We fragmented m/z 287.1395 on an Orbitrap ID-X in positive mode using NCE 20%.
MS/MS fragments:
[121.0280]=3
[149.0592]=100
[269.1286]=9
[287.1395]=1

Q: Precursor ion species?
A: [M+H]+
Q: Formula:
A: C16H18N2O3
Q: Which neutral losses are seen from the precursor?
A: H2O (water) to 269.1286
Q: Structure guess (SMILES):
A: CCOc1ccc(C(=O)Nc2c(C)ccn(C)c2=O)cc1
